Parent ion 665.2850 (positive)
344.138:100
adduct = [2M+Na]+
formula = C19H19N3O2
precursor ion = C38H38N6NaO4+
instrument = Bruker timsTOF Pro 2
collision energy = stepped 20/40/60 eV
ccs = 251.3
